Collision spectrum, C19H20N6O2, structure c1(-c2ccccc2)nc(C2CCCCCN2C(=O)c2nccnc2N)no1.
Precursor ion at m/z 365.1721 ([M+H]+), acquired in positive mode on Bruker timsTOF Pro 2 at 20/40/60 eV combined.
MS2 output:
67.029 4 "C3H3N2+"
77.039 6 "C6H5+"
94.040 30 "C4H4N3+"
98.097 91 "C6H12N+"
105.034 14 "C7H5O+"
122.035 10 "C5H4N3O+"
219.125 100 "C11H15N4O+"
365.173 20 "C19H21N6O2+"
Collision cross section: 185.5
